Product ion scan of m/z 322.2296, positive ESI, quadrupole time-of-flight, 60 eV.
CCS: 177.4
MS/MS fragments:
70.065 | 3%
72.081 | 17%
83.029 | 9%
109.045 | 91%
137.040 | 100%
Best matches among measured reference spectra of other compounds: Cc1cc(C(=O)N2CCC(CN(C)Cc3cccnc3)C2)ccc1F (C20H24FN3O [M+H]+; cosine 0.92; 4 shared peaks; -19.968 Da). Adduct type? [M+H]+. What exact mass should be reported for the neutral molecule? 321.2216. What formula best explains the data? C18H28FN3O. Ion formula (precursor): C18H29FN3O+. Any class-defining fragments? 109.045 = fluorobenzyl. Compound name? N-({1-[2-(dimethylamino)ethyl]piperidin-4-yl}methyl)-4-fluoro-2-methylbenzamide. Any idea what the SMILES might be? Cc1cc(F)ccc1C(=O)NCC1CCN(CCN(C)C)CC1.
